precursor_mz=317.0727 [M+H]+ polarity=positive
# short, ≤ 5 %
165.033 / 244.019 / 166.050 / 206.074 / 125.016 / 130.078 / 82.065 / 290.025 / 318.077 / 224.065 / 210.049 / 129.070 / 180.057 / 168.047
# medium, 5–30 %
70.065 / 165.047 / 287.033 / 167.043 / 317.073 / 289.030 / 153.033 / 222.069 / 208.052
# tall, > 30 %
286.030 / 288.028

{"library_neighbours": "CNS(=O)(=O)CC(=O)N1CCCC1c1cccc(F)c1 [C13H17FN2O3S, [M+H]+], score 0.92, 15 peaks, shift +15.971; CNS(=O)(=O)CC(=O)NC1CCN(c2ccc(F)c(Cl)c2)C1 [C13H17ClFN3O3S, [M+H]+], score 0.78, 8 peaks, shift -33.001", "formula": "C13H17ClN2O3S", "neutral_losses": "CH5N (methylamine) to 286.030", "diagnostic_ions": "125.016 = chlorobenzyl; 70.065 = pyrrolinium (proline/pyrrolidine immonium)", "rdbe": "6", "groups": "amide; sulfonamide; benzene ring; pyrrolidine; aryl chloride", "smiles": "CNS(=O)(=O)CC(=O)N1CCCC1c1ccccc1Cl", "instrument": "Bruker timsTOF Pro 2", "collision_energy": "20 eV", "ccs": "163.3"}
